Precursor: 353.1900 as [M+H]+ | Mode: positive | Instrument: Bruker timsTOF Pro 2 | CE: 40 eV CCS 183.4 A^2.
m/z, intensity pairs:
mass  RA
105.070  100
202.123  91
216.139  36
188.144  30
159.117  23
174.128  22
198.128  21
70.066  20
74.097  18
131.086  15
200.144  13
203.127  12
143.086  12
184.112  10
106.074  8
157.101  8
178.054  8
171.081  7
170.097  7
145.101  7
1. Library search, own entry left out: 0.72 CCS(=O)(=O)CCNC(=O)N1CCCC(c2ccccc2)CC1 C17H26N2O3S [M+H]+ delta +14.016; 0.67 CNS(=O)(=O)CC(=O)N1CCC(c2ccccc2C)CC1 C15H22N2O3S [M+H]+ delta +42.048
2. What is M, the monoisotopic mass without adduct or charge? 352.1821
3. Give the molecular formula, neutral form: C18H28N2O3S
4. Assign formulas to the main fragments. 216.139 C14H18NO+, 202.123 C13H16NO+, 105.070 C8H9+
5. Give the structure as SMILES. CCN(CC)S(=O)(=O)CC(=O)N1CCCC1Cc1ccc(C)cc1
6. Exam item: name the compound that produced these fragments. N,N-diethyl-2-{2-[(4-methylphenyl)methyl]pyrrolidin-1-yl}-2-oxoethane-1-sulfonamide
